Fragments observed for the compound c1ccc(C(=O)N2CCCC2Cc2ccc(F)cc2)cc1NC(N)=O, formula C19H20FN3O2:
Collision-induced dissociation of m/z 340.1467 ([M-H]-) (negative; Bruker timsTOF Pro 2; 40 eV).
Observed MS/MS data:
high (30-100%): 147.0554 [C8H7N2O-] / 277.1356 | mid (5-30%): 117.0451 [C7H5N2-] / 135.0548 [C7H7N2O-] / 135.0585 / 179.0764 [C10H10FNO-] / 202.0642 [C10H8N3O2-] / 225.0095 / 254.0203 / 276.1271 [C18H16N2O-] / 297.1370 | low (0-5%): 249.1410
